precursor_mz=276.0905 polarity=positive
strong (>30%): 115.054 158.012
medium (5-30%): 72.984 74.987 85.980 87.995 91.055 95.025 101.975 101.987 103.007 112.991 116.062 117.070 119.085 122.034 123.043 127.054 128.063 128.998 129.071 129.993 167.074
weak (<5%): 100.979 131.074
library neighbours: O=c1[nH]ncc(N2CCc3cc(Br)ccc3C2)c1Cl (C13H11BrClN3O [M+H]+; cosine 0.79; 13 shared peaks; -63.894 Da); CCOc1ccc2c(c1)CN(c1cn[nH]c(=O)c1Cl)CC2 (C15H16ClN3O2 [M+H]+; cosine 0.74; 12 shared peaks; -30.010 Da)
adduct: [M+H]+
formula: C14H14ClN3O
fragments: 158.012 C5H5ClN3O+; 129.993 C4H3ClN2O+; 128.063 C10H8+; 115.054 C9H7+; 91.055 C7H7+
rdbe: 9
groups: benzene ring; aryl chloride
smiles: Cc1ccc2c(c1)CN(c1cn[nH]c(=O)c1Cl)CC2
name: 4-chloro-5-(7-methyl-1,2,3,4-tetrahydroisoquinolin-2-yl)-2,3-dihydropyridazin-3-one
instrument: Bruker timsTOF Pro 2
collision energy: 60 eV
